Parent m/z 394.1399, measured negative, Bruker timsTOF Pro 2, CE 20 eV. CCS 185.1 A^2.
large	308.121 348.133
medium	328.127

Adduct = [M+HCOO]-
Formula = C15H19F4N3O2
Fragments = 348.133 C15H18F4N3O2-, 328.127 C15H17F3N3O2-, 308.121 C15H16F2N3O2-
Smiles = CC(=O)Nc1ccc(F)c(NCC(=O)N(CC(F)(F)F)C(C)C)c1
